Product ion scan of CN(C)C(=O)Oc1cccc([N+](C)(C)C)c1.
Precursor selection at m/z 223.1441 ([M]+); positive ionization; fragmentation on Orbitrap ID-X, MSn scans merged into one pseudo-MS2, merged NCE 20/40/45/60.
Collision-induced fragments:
strong (>30%): 223.1439 [C12H19N2O2+] 72.0442 [C3H6NO+]
medium (5-30%): 208.1206 [C11H16N2O2+] 151.0991 [C9H13NO+] 150.0912 [C9H12NO+]
weak (<5%): 152.1069 [C9H14NO+] 136.0756 [C8H10NO+] 135.1042 [C9H13N+] 134.0963 [C9H12N+]
